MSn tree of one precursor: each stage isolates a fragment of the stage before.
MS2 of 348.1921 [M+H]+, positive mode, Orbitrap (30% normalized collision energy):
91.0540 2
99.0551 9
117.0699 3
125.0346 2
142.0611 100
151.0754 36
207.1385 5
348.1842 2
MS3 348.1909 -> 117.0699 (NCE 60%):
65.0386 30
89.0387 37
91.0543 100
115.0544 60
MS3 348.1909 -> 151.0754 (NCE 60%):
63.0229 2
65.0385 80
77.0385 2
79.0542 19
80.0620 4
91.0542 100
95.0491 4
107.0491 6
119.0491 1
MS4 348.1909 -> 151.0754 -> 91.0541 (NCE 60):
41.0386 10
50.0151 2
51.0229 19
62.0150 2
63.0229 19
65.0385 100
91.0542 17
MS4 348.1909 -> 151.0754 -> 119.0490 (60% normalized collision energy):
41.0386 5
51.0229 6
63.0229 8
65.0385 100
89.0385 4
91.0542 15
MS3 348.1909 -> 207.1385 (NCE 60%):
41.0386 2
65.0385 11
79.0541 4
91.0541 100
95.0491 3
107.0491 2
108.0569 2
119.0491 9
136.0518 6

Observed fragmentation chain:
C18H26N3O4+ -(C9H17N3O4)-> C9H9+
C18H26N3O4+ -(C9H15N3O2)-> C9H11O2+ -(C2H4O2)-> C7H7+
C18H26N3O4+ -(C9H15N3O2)-> C9H11O2+ -(CH4O)-> C8H7O+
C18H26N3O4+ -(C5H7N3O2)-> C13H19O2+
Q: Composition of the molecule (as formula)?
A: C18H25N3O4
Q: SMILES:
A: CCCCOc1ccc(C(C)NC(=O)c2cc(=O)[nH]n2C)cc1OC
